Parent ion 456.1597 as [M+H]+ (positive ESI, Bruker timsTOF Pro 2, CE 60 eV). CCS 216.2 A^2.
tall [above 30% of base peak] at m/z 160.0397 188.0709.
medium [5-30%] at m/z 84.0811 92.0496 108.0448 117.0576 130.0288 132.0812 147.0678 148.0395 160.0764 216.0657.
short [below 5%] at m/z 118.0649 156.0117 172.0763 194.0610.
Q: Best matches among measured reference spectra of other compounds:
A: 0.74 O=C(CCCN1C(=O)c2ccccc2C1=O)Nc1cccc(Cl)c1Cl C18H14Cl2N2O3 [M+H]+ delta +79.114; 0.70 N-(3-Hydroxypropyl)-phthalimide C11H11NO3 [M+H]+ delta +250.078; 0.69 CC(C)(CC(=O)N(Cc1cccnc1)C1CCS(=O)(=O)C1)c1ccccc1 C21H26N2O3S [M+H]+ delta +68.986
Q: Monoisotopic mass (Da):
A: 455.1515
Q: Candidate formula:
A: C23H25N3O5S
Q: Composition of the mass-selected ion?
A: C23H26N3O5S+
Q: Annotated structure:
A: O=C(CCCN1C(=O)c2ccccc2C1=O)Nc1ccc(S(=O)(=O)N2CCCCC2)cc1
